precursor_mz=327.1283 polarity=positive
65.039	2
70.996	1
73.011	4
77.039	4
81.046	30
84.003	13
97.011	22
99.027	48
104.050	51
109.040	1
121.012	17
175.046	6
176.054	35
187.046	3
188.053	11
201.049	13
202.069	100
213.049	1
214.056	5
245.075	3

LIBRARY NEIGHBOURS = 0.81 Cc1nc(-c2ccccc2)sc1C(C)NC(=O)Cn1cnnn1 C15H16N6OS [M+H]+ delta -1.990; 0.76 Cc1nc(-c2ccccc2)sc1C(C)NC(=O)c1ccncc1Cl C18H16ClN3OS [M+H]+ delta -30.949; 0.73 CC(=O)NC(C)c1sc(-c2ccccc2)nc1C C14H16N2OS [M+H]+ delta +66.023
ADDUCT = [M+H]+
NEUTRAL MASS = 326.1201
FORMULA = C17H18N4OS
FRAGMENTS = 202.069 C12H12NS+, 176.054 C10H10NS+, 81.046 C4H5N2+
DIAGNOSTIC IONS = 77.039 = phenyl
GROUPS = amide, benzene ring, pyrazole, thiazole
SMILES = Cc1nc(-c2ccccc2)sc1C(C)NC(=O)Cn1cccn1
INSTRUMENT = Bruker timsTOF Pro 2
COLLISION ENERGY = 60 eV
CCS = 179.2
